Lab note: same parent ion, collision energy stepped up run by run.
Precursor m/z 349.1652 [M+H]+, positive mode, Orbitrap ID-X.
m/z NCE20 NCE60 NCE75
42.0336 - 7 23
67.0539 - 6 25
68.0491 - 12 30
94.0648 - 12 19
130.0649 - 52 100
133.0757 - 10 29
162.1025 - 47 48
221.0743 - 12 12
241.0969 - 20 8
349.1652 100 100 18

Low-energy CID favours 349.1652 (C20H21N4O2+), whereas high-energy CID favours 130.0649 (C9H8N+).
Top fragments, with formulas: 241.0969 C14H13N2O2+; 162.1025 C9H12N3+; 133.0757 C8H9N2+; 130.0649 C9H8N+; 94.0648 C6H8N+; 68.0491 C4H6N+; 67.0539 C5H7+; 42.0336 C2H4N+. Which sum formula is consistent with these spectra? C20H20N4O2. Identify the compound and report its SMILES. C12CN(c3cc(C)nc(C4CC4)n3)CC1C(=O)N(c1ccccc1)C2=O.
